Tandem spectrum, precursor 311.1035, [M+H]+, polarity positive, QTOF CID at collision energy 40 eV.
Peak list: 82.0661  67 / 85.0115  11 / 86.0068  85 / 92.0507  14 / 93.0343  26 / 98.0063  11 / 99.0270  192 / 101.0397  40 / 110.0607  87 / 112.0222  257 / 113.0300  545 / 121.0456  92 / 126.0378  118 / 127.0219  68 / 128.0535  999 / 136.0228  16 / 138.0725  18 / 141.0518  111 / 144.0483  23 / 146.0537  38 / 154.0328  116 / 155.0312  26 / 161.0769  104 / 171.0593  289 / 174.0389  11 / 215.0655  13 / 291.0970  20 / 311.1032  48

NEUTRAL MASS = 310.0951
PRECURSOR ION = C15H17F2N2OS+
FRAGMENTS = 171.0593 C7H11N2OS+; 154.0328 C7H8NOS+; 141.0518 C8H7F2+
FORMULA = C15H16F2N2OS
RDBE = 8
GROUPS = amide; benzene ring; thiazole; aryl fluoride
SMILES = c1cc(C(CF)NC(=O)c2scnc2C(C)C)ccc1F
NAME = N-[2-fluoro-1-(4-fluorophenyl)ethyl]-4-(propan-2-yl)-1,3-thiazole-5-carboxamide
